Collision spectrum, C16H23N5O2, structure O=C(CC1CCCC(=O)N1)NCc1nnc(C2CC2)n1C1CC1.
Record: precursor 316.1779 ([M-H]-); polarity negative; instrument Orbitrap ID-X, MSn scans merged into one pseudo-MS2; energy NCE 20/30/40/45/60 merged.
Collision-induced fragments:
strong (>30%): 41.9983 [CNO-] 58.0297 [C2H4NO-] 137.0832 [C6H9N4-] 179.0937 [C8H11N4O-] 316.1774 [C16H22N5O2-]
medium (5-30%): 81.0456 [C4H5N2-] 98.0610 [C5H8NO-] 108.0567 [C5H6N3-] 121.0646 [C6H7N3-] 138.0673 177.1144 [C9H13N4-] 219.1246 [C11H15N4O-] 276.1463 [C13H18N5O2-]
weak (<5%): 40.0065 41.0144 96.0452 [C5H6NO-] 155.0826 [C7H11N2O2-] 195.1132
